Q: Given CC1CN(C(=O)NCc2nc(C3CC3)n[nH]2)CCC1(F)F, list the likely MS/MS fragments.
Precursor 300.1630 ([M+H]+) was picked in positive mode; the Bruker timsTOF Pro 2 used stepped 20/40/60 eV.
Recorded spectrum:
strong (>30%): 122.0716 165.0776
medium (5-30%): 77.0393 79.0550 99.0609 116.0876 136.0939 142.0669 162.0728 300.1633
weak (<5%): 68.0499 100.0559
CCS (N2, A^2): 172.4
